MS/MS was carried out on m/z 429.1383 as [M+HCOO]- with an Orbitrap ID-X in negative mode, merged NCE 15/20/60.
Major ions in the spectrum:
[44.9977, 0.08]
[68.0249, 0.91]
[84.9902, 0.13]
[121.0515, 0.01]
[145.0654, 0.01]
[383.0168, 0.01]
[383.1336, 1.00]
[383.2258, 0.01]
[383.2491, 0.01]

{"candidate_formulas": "C17H19F3N4O3 (-2.2 ppm), C13H25ClN4O7 (-2.8 ppm), C15H19ClF2N8 (+3.0 ppm), C11H25Cl2F3N6O (-4.7 ppm), C20H21FN4OS (-5.0 ppm); 63 CHNOPSFCl formulas within 5 ppm", "formula": "C17H19F3N4O3", "smiles": "O=C(CCn1ccnn1)NC1(c2cccc(OC(F)(F)F)c2)CCOCC1"}
